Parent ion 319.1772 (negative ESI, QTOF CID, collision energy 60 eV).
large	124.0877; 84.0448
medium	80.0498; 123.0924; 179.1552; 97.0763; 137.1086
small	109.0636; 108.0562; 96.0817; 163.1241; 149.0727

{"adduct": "[M-H]-", "neutral_mass": "320.1848", "formula": "C16H24N4O3", "fragments": "137.1086 C8H13N2-; 124.0877 C6H10N3-; 123.0924 C7H11N2-; 84.0448 C4H6NO-; 80.0498 C5H6N-", "smiles": "CC(C)(C)c1cn(C2CC(C(=O)O)CC2NC(=O)C2CC2)nn1"}
